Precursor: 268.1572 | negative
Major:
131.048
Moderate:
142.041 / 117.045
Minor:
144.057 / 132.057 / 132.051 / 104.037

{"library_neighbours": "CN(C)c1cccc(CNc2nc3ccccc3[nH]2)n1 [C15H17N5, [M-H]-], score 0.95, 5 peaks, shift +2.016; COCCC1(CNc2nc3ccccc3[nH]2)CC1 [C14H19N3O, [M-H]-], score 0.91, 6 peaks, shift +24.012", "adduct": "[M-H]-", "formula": "C15H19N5", "fragments": "144.057 C8H6N3-; 142.041 C8H4N3-; 131.048 C7H5N3-; 117.045 C7H5N2-", "smiles": "CCn1c(NCc2cc(C)nn2C)nc2ccccc21", "instrument": "Bruker timsTOF Pro 2", "collision_energy": "60 eV", "ccs": "169.5"}
